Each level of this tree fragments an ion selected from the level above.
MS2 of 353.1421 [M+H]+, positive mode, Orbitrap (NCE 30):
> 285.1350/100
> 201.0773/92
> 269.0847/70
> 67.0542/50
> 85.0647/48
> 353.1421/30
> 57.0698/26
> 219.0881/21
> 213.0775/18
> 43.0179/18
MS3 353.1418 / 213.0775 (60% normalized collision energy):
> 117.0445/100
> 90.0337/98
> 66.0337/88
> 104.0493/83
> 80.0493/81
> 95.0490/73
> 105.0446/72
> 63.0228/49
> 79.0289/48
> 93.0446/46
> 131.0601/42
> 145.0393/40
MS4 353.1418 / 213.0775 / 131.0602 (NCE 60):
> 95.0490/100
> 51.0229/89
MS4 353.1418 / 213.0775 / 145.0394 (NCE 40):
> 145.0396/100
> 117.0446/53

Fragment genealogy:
C16H19F2N4O3+, minus C5H10F2O2 gives C11H9N4O+, minus C3H2N2O gives C8H7N2+
C16H19F2N4O3+, minus C5H10F2O2 gives C11H9N4O+, minus C3H4N2 gives C8H5N2O+
formula: C16H18F2N4O3
smiles: Cc1c(C(=O)Nc2ccc(OC(F)F)nc2)cnn1C1CCOCC1
name: N-[6-(difluoromethoxy)pyridin-3-yl]-5-methyl-1-(oxan-4-yl)-1H-pyrazole-4-carboxamide
